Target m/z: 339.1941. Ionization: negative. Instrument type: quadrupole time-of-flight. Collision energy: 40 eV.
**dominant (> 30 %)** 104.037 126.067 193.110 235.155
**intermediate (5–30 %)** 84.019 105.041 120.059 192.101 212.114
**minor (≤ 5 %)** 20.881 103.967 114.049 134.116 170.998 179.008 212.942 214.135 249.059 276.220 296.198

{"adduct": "[M-H]-", "formula": "C18H24N6O", "smiles": "CC(C)n1c(C2C(C3CC3)CCN2Cc2cc(C#N)c[nH]2)n[nH]c1=O"}
